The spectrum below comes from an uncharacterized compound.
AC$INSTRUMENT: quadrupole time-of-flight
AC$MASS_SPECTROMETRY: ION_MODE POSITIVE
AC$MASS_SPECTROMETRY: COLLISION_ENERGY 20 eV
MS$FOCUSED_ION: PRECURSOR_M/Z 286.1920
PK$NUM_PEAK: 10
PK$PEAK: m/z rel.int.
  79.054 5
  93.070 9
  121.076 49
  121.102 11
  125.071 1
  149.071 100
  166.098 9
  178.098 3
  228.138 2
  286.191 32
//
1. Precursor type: [M+H]+
2. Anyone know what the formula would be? C17H23N3O
3. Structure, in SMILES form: Cc1nccc(CCC(=O)N2CC3(CCC3)C2C2CC2)n1
